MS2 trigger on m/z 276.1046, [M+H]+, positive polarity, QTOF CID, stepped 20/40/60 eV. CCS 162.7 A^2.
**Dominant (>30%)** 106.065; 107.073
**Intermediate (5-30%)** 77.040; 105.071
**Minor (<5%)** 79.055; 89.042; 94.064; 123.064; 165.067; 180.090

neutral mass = 275.0980
precursor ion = C15H18NO2S+
fragments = 107.073 C7H9N+; 106.065 C7H8N+; 105.071 C8H9+
diagnostic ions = 77.040 = phenyl
formula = C15H17NO2S
rdbe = 8
groups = aniline nitrogen; sulfonamide; benzene ring
smiles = Cc1ccc(S(=O)(=O)Nc2ccccc2C)c(C)c1
